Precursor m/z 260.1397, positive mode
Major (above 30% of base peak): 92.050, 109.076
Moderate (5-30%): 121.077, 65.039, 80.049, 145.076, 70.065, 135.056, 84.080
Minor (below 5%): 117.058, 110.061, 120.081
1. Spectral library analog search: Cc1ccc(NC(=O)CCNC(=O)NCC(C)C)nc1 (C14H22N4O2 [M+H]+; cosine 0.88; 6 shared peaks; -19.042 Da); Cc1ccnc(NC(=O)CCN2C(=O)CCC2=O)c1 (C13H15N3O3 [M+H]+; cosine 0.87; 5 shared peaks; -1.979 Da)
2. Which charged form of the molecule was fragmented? [M+H]+
3. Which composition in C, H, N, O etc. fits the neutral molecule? C14H17N3O2
4. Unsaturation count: 8
5. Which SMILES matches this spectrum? C1C(C(=O)Nc2cccc(C)n2)CC(=O)N1C1CC1
6. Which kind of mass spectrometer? Bruker timsTOF Pro 2
7. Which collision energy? 60 eV
8. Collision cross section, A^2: 161.2
